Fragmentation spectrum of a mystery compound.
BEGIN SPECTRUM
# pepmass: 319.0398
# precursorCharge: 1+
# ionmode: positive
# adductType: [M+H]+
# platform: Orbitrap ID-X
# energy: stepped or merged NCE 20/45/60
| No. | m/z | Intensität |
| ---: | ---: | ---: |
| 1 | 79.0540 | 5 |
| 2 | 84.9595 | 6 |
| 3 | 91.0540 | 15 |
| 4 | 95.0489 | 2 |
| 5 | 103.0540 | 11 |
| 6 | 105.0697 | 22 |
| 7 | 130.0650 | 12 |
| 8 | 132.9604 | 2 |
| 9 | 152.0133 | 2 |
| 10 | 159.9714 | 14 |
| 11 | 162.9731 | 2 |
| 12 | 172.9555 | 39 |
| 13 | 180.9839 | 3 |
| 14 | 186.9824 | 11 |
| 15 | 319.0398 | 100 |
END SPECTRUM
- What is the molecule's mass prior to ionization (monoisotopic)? 318.0327
- PRECURSOR_FORMULA: C16H13Cl2N2O+
- Annotate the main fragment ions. 186.9824 C7H5Cl2N2+; 105.0697 C8H9+; 103.0540 C8H7+; 91.0540 C7H7+; 79.0540 C6H7+
- Looking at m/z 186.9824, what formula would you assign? C7H5Cl2N2+
- Which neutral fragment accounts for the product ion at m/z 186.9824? C9H8O
- Peaks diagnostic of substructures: 91.0540 = benzyl/tropylium
- Chemical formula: C16H12Cl2N2O
- Total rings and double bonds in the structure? 11
- Which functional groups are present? benzene ring; aryl chloride
- Inferred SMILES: Clc1ccc(-c2nnc(CCc3ccccc3)o2)c(Cl)c1
